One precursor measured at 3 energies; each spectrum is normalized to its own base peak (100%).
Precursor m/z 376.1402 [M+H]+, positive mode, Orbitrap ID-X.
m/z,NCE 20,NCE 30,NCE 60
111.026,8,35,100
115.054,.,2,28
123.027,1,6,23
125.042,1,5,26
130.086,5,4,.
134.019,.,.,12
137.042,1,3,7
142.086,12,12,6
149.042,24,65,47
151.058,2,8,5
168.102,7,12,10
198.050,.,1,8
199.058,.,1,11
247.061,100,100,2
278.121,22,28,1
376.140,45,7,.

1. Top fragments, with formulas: 278.121 C15H20NO2S+; 247.061 C14H15S2+; 149.042 C9H9S+; 142.086 C7H12NO2+; 134.019 C8H6S+; 125.042 C7H9S+; 123.027 C7H7S+
2. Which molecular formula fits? C20H25NO2S2
3. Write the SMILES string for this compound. Cc1ccsc1C(=CCCN1CCCC(C(=O)O)C1)c1sccc1C
4. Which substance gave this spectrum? tiagabine
